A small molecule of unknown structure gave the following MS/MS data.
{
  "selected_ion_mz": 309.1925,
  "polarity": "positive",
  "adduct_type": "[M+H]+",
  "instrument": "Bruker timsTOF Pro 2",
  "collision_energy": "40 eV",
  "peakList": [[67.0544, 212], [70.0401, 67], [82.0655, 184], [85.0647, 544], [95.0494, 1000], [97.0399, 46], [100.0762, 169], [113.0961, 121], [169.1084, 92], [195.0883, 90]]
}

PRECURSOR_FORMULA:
C15H25N4O3+
Seeing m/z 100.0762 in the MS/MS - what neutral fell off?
C10H15N3O2
Best-fit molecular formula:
C15H24N4O3
rdbe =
6
Deduced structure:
CCOC1(C(=O)N2CCC(O)(Cn3ccnn3)C2)CCCC1
